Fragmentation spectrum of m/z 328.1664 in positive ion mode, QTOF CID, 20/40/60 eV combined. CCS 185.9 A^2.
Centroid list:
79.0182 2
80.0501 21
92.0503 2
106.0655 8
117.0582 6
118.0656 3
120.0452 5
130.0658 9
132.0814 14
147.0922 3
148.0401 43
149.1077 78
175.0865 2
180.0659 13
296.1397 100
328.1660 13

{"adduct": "[M+H]+", "formula": "C18H21N3O3", "smiles": "COC(=O)c1c(C)[nH]c(C(=O)N2CCCC2c2cccnc2)c1C", "name": "methyl 2,4-dimethyl-5-[2-(pyridin-3-yl)pyrrolidine-1-carbonyl]-1H-pyrrole-3-carboxylate"}
